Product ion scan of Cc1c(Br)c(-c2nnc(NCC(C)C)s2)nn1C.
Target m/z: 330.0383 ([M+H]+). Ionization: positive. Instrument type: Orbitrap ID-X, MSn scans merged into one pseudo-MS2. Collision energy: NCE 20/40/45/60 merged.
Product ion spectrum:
330.0379 | 100 C11H17BrN5S+ / 273.9757 | 60 C7H9BrN5S+ / 231.9539 | 15 / 199.9817 | 27 / 198.9739 | 12 / 197.9661 | 4 / 195.0573 | 13 C7H9N5S+ / 153.0354 | 6 / 136.0743 | 6 / 122.0711 | 12 / 121.0633 | 13 / 120.0555 | 23 / 93.0446 | 2 C5H5N2+ / 75.0011 | 17 / 73.9932 | 13 / 66.0337 | 2 / 57.0698 | 6 C4H9+ / 55.0542 | 4 C4H7+ / 47.9903 | 4 / 43.0291 | 9
